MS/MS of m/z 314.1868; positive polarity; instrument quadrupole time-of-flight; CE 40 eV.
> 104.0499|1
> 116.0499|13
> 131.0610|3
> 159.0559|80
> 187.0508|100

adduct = [M+H]+
formula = C18H23N3O2
precursor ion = C18H24N3O2+
fragments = 187.0508 C10H7N2O2+; 159.0559 C9H7N2O+; 116.0499 C8H6N+
rdbe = 9
groups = amide; benzene ring; piperidine; imidazole
smiles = CC(C)C1CCN(C(=O)c2cccc(-n3cc[nH]c3=O)c2)CC1
